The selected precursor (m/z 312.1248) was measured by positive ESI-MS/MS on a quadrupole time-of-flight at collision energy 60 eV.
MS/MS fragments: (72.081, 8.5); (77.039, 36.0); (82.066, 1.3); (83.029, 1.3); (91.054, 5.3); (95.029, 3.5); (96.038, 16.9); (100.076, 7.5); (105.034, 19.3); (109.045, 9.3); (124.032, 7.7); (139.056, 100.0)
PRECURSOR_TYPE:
[M+H]+
Write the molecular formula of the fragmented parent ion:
C15H19FNO5+
Name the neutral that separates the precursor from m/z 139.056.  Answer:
C7H11NO4
Which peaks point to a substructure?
109.045 = fluorobenzyl; 100.076 = methylene-morpholinium; 91.054 = benzyl/tropylium; 77.039 = phenyl
Provide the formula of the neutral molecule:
C15H18FNO5
Determine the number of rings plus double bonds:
7
So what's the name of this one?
rac-(2R,6S)-4-[2-(3-fluoro-4-methoxyphenyl)acetyl]-6-methylmorpholine-2-carboxylic acid
Structure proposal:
c1(OC)ccc(CC(=O)N2CC(C)OC(C(=O)O)C2)cc1F
